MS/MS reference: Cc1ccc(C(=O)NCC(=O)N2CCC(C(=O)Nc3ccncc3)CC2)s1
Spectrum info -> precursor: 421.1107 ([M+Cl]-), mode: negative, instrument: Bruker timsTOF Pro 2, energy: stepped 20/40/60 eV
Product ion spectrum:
385.1332(100)(C19H21N4O3S-) 204.1142(42)(C11H14N3O-) 93.0459(14)(C5H5N2-) 180.0127(7)(C8H6NO2S-) 291.0804(6)(C14H15N2O3S-)
421.1098(3) 99.0202(3)(C3H3N2O2-)
Collision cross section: 283.3
